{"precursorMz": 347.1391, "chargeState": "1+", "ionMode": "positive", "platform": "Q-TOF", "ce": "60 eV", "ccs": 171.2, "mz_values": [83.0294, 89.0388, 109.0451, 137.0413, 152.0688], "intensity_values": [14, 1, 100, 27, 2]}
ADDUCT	[M+H]+
FORMULA	C16H18F4N2O2
FRAGMENTS	109.0451 C7H6F+
DIAGNOSTIC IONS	109.0451 = fluorobenzyl
SMILES	CC(=O)NC1CCC(C(F)(F)F)N(C(=O)c2cc(C)cc(F)c2)C1
NAME	N-[1-(3-fluoro-5-methylbenzoyl)-6-(trifluoromethyl)piperidin-3-yl]acetamide
